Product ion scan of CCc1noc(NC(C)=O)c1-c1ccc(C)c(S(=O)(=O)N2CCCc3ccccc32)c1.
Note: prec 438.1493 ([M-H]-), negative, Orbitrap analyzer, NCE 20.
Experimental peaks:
ABUNDANT (> 30 %): 438.148 [C23H24N3O4S-]
LESS ABUNDANT (5–30 %): 242.105 [C14H14N2O2-]
LOW ABUNDANCE (≤ 5 %): 160.040 / 203.045 / 257.093
